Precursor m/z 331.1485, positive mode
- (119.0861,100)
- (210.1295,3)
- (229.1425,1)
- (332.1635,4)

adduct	[M+H]+
candidate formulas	C18H22N2O2S (+3.1 ppm), C10H19ClN10O (-5.9 ppm), C15H20F2N2O4 (+6.4 ppm), C13H20F2N6S (-7.9 ppm); 58 CHNOPSFCl formulas within 10 ppm
formula	C18H22N2O2S
smiles	Cc1ccc(CNc2cccc(S(=O)(=O)NC3CC3)c2)cc1C
instrument	Bruker timsTOF Pro 2
collision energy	20 eV
ccs	200.4
